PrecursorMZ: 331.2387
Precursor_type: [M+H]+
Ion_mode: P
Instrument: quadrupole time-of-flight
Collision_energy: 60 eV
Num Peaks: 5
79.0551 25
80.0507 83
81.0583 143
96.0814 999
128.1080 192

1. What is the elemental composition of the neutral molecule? C20H30N2O2
2. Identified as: 4-benzyl-1-(4-methoxy-1,2-dimethylpyrrolidine-2-carbonyl)piperidine
3. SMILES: COC1CN(C)C(C)(C(=O)N2CCC(Cc3ccccc3)CC2)C1
